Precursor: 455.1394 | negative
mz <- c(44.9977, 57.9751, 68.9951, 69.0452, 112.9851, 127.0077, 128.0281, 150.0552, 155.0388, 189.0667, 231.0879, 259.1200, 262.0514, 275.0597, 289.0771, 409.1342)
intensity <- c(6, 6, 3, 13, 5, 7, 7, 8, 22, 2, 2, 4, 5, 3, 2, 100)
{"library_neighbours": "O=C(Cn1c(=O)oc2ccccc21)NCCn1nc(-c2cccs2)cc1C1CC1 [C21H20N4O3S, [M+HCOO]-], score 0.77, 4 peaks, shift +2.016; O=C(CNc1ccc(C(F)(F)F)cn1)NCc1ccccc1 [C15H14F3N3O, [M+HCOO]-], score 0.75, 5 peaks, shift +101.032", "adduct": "[M+HCOO]-", "formula": "C21H22N4O3S", "fragments": "409.1342 C21H21N4O3S-; 275.0597 C12H11N4O2S-; 259.1200 C13H15N4O2-", "smiles": "CCn1c(CNC(=O)c2ccc(OC)cc2)nnc1SCC(=O)c1ccccc1", "instrument": "Orbitrap ID-X", "collision_energy": "NCE 15/20/60 merged"}
